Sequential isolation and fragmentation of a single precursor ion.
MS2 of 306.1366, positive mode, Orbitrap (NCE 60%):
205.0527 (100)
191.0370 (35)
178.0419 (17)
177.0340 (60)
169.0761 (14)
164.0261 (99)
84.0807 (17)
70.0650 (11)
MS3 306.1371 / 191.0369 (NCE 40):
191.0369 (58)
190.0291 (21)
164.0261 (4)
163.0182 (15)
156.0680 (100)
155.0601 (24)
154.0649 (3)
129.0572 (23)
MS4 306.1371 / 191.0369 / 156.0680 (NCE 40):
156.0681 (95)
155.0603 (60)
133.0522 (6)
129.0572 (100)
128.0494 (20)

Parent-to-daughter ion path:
C16H21ClN3O+, minus C6H13NO gives C10H8ClN2+, minus Cl gives C10H8N2+
Question: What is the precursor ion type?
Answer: [M+H]+
Question: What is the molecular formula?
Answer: C16H20ClN3O
Question: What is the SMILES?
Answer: OCCCN1CCN(c2ccnc3cc(Cl)ccc23)CC1
